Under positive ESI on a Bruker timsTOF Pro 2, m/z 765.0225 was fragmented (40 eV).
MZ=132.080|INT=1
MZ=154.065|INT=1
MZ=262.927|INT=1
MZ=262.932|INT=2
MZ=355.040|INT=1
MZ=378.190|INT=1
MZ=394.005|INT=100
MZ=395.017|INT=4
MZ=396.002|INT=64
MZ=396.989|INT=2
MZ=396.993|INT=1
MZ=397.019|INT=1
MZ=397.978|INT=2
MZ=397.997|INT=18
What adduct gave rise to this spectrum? [2M+Na]+. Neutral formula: C16H15Cl2NO3S. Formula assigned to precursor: C32H30Cl4N2NaO6S2+. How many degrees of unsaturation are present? 9. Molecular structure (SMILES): N1(S(=O)(=O)c2ccc(Cl)c(Cl)c2OC)CCCc2ccccc21.
